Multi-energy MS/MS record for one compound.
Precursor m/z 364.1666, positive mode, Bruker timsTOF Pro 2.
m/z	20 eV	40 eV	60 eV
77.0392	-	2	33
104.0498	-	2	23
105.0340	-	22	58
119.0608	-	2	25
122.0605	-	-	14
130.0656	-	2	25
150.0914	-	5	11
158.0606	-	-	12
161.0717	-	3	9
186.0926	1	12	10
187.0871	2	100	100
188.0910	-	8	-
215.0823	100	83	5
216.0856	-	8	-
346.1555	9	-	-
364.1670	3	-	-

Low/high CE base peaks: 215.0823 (C12H11N2O2+) / 187.0871 (C11H11N2O+).
ADDUCT	[M+H]+
FRAGMENTS	215.0823 C12H11N2O2+; 187.0871 C11H11N2O+; 186.0926 C12H12NO+; 158.0606 C10H8NO+; 150.0914 C9H12NO+; 130.0656 C9H8N+; 122.0605 C7H8NO+; 119.0608 C7H7N2+
FORMULA	C21H21N3O3
SMILES	O=C(CCCc1nnc(-c2ccccc2)o1)N1CCCc2cccc(O)c21
NAME	1-(8-hydroxy-1,2,3,4-tetrahydroquinolin-1-yl)-4-(5-phenyl-1,3,4-oxadiazol-2-yl)butan-1-one
